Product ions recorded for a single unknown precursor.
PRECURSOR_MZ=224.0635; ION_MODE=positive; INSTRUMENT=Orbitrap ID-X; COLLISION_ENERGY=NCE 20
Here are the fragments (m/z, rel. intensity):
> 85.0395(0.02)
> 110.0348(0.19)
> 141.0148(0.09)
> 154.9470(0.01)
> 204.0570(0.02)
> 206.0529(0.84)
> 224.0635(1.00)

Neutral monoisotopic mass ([M+H]+): 224.0635 - 1.0073 = 223.0562 Da
Got 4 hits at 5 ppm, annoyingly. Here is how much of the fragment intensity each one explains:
C5H13N5OS2 +0.3 ppm, 81%
C10H7F2N3O +2.3 ppm, 99%
C7H8F3N3O2 -2.9 ppm, 18%
Under C10H7F2N3O, m/z 204.0570 reads as C10H7FN3O+; under C5H13N5OS2 it has no valid formula.
Fragment-based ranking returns C10H7F2N3O; error = +2.3 ppm, RDBE = 8.
Annotated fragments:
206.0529 C10H6F2N3+, loss of water (H2O)
141.0148 C7H3F2O+, loss of C3H5N3
110.0348 C4H4N3O+, loss of C6H4F2
These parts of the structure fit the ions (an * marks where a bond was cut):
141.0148 *C(=O)c1c(F)cccc1F
110.0348 *C(=O)Nc1ccn[nH]1
This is CRAC intermediate 1 (C10H7F2N3O): O=C(Nc1ccn[nH]1)c1c(F)cccc1F
